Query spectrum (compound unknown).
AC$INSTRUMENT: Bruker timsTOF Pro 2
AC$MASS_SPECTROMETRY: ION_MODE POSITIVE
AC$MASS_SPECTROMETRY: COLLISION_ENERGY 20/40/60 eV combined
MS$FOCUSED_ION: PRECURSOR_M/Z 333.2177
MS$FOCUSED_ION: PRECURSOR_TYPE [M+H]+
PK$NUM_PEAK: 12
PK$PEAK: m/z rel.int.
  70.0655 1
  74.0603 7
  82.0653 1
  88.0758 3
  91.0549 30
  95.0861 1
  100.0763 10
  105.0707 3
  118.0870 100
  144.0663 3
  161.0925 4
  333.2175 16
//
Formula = C19H28N2O3
Name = N-(1-cyclopentyl-2-phenylethyl)-2-(hydroxymethyl)morpholine-4-carboxamide
Smiles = O=C(NC(Cc1ccccc1)C1CCCC1)N1CCOC(CO)C1
